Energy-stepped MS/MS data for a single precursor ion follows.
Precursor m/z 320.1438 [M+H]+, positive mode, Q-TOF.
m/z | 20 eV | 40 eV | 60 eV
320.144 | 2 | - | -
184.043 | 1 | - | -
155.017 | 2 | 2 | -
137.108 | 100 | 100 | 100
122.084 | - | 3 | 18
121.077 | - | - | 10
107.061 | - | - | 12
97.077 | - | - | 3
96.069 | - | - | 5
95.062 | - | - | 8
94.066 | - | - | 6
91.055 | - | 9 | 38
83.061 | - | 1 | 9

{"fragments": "137.108 C8H13N2+, 122.084 C7H10N2+, 121.077 C7H9N2+, 107.061 C6H7N2+, 91.055 C7H7+", "formula": "C16H21N3O2S", "smiles": "Cc1cccc(S(=O)(=O)N2CC(C)(C)C2c2nccn2C)c1"}
